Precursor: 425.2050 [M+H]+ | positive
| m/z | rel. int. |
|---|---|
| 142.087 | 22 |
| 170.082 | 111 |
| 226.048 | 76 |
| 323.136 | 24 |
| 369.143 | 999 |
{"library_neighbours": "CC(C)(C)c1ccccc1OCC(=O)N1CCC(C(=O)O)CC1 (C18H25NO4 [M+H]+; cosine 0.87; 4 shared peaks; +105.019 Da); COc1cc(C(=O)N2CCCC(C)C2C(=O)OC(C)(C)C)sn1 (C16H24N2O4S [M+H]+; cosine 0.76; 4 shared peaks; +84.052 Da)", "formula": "C22H27F3N2O3", "smiles": "Cn1c(C(=O)N2CCC(C)(C(=O)OC(C)(C)C)CC2)cc2cc(C(F)(F)F)ccc21", "name": "tert-butyl 4-methyl-1-[1-methyl-5-(trifluoromethyl)-1H-indole-2-carbonyl]piperidine-4-carboxylate", "instrument": "Bruker timsTOF Pro 2", "collision_energy": "20 eV", "ccs": "207.4"}
